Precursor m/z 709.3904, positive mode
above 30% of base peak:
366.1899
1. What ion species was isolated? [2M+Na]+
2. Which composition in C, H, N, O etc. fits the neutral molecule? C18H25N5O2
3. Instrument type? Bruker timsTOF Pro 2
4. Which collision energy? 20 eV
5. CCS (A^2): 270.6
